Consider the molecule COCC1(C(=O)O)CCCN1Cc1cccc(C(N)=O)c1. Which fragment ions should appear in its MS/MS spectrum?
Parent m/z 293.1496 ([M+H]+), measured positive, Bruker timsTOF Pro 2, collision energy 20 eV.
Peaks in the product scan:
Product m/z: 119.0491, 128.0715, 134.0603, 217.1341, 247.1449, 261.1238, 293.1506
Intensity: 14, 8, 68, 9, 100, 91, 93
